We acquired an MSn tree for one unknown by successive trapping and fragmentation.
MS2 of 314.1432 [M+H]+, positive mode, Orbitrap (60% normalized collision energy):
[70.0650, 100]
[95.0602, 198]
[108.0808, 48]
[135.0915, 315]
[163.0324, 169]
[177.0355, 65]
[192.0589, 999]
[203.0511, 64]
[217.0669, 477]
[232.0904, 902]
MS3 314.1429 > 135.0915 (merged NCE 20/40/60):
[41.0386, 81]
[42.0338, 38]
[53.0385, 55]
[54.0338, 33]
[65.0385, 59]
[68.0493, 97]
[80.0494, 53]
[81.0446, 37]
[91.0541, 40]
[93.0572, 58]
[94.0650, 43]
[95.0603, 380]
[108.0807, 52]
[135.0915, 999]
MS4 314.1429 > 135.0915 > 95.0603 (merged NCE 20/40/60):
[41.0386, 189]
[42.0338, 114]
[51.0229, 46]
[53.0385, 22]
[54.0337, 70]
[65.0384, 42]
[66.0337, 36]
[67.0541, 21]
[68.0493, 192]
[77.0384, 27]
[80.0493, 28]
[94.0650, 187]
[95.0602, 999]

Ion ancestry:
C16H20N5S+ -(C8H9N3S)-> C8H11N2+ -(C3H4)-> C5H7N2+
Q: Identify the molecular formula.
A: C16H19N5S
Q: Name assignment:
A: 1-[(1-{6-ethylthieno[2,3-d]pyrimidin-4-yl}azetidin-3-yl)methyl]-4-methyl-1H-pyrazole
Q: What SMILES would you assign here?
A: CCc1cc2c(N3CC(Cn4cc(C)cn4)C3)ncnc2s1
